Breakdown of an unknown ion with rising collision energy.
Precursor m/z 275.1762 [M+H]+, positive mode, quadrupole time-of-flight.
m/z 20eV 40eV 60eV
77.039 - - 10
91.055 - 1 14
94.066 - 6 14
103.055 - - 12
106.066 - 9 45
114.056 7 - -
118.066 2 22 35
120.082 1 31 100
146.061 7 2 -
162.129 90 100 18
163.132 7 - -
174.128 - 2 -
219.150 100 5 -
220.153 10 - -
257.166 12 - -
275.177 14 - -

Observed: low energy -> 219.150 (C13H19N2O+) base peak; high energy -> 120.082 (C8H10N+) base peak.
{"formula": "C16H22N2O2", "smiles": "CCC(=O)NCC(=O)N1CCCC(C)c2ccccc21"}
